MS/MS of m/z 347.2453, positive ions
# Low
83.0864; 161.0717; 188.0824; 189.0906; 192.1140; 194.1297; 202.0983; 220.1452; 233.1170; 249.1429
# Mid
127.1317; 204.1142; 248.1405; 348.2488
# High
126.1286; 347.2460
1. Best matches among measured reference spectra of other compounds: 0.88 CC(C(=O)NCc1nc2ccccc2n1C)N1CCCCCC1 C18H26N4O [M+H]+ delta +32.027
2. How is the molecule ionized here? [M+H]+
3. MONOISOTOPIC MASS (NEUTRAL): 346.2369
4. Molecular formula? C19H30N4O2
5. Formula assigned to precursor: C19H31N4O2+
6. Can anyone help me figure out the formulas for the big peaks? 248.1405 C13H18N3O2+; 204.1142 C11H14N3O+; 126.1286 C8H16N+
7. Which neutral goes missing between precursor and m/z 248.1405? C6H13N
8. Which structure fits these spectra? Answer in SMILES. Cc1nc(N2CCOCC2)ccc1NC(=O)C(C)N1C(C)CCC1C
9. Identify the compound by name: 2-(2,5-dimethylpyrrolidin-1-yl)-N-[2-methyl-6-(morpholin-4-yl)pyridin-3-yl]propanamide
10. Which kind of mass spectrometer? Bruker timsTOF Pro 2
11. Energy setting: stepped 20/40/60 eV
12. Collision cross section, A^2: 193.1
